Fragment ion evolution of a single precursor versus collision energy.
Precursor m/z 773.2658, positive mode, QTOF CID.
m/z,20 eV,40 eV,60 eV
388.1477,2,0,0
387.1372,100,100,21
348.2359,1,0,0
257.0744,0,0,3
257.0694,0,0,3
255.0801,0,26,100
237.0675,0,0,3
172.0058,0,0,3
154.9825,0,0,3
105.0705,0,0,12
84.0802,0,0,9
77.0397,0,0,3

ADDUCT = [2M+H]+
FRAGMENTS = 387.1372 C20H23N2O4S+, 105.0705 C8H9+
FORMULA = C20H22N2O4S
SMILES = O=C(O)c1ccc(C(=O)NC2CCN(C(=O)CCc3ccccc3)CC2)s1
